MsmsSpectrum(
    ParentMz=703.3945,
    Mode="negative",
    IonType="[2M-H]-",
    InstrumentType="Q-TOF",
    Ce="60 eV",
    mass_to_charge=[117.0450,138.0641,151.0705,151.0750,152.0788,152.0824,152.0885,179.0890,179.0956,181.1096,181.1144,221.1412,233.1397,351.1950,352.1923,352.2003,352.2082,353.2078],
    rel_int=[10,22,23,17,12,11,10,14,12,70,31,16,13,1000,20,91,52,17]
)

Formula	C19H24N6O
Smiles	CN(C)c1nc(CN(C)C2CCN(c3ccc(C#N)cc3)C2)cc(=O)[nH]1
